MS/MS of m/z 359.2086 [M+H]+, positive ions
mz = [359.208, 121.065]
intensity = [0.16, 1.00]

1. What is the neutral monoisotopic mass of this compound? 358.2005
2. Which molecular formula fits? C19H26N4O3
3. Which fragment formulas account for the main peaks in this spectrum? 121.065 C8H9O+
4. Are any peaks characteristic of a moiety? 121.065 = methoxybenzyl
5. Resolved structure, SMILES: COc1ccc(CN2CCCN(c3cncc(OCCO)n3)CC2)cc1
6. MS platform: Bruker timsTOF Pro 2
7. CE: 20 eV
8. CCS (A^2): 183.3
